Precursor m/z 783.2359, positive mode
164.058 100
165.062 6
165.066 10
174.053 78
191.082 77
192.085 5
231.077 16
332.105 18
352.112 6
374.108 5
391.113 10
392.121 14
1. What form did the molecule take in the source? [2M+H]+
2. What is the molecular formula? C19H16F3N3O3
3. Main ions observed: 392.121 C19H17F3N3O3+; 231.077 C12H11N2O3+; 165.066 C8H9N2O2+
4. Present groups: lactam; aniline nitrogen; benzene ring; trifluoromethyl
5. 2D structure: O=C1COc2cc(NC3CCN(c4ccccc4C(F)(F)F)C3=O)ccc2N1
6. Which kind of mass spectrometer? Bruker timsTOF Pro 2
7. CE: 60 eV
8. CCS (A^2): 259.4
